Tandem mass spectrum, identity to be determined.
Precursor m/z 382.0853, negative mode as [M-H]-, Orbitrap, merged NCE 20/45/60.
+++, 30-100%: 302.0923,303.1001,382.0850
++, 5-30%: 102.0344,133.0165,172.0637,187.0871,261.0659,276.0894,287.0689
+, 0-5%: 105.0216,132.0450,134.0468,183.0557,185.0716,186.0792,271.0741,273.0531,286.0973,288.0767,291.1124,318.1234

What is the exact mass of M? 383.0940
Which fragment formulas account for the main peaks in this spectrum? 187.0871 C11H11N2O-; 102.0344 C7H4N-
Formula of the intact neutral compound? C19H17N3O4S
SMILES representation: COc1cc(C#N)ccc1S(=O)(=O)Nc1ccc2c(c1)cc(C)c(=O)n2C
What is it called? NI-57
